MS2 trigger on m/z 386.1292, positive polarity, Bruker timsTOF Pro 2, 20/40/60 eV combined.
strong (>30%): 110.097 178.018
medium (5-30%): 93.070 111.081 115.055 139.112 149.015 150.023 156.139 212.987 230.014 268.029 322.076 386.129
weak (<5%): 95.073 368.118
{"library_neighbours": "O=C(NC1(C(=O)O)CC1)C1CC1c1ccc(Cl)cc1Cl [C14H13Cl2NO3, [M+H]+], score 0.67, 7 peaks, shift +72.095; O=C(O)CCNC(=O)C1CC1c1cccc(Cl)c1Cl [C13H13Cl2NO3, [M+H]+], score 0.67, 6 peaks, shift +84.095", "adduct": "[M+H]+", "formula": "C19H25Cl2NO3", "fragments": "322.076 C17H18Cl2NO+, 230.014 C10H10Cl2NO+, 212.987 C10H7Cl2O+, 139.112 C9H15O+, 115.055 C9H7+, 111.081 C7H11O+, 110.097 C7H12N+, 93.070 C7H9+", "smiles": "CCOC1CC(O)(CNC(=O)C2CC2c2cccc(Cl)c2Cl)C1(C)C"}
